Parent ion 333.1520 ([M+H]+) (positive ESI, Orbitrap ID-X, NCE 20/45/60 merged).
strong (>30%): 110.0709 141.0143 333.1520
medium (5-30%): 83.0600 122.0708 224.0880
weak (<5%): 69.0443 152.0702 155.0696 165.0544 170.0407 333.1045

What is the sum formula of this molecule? C17H18F2N4O
SMILES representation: c1(NC2CCN(C(=O)c3c(F)cccc3F)CC2)cc(C)ncn1
